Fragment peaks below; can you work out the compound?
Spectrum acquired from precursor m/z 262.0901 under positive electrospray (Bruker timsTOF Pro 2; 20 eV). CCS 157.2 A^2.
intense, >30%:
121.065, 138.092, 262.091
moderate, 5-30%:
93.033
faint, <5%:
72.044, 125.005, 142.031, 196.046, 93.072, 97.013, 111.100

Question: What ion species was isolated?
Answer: [M+H-H2O]+
Question: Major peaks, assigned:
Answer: 138.092 C8H12NO+; 121.065 C8H9O+; 93.033 C6H5O+
Question: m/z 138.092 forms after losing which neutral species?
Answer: C6H4OS
Question: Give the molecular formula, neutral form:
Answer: C14H17NO3S
Question: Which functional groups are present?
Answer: carboxylic acid; amide; thiophene
Question: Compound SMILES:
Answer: O=C(Cc1ccsc1)NC1C2CCC(C2)C1C(=O)O
